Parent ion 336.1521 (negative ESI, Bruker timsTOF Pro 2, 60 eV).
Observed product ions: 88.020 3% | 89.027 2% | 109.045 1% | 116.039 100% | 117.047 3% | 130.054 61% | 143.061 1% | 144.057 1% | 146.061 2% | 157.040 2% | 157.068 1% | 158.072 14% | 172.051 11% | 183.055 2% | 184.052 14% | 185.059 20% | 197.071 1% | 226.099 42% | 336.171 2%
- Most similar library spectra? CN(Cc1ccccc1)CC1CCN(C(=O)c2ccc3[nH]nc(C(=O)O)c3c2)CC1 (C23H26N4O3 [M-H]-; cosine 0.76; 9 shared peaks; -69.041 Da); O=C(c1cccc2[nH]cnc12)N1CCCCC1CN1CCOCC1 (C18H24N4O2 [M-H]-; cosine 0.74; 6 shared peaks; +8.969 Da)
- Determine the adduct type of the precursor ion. [M-H]-
- Composition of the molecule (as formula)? C20H20FN3O
- What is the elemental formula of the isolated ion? C20H19FN3O-
- Fragmentation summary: 226.099 C13H12N3O-, 185.059 C10H7N3O-, 184.052 C10H6N3O-, 172.051 C9H6N3O-, 158.072 C9H8N3-
- Molecular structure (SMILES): O=C(c1cccc2[nH]ncc12)N1CCC(Cc2cccc(F)c2)CC1
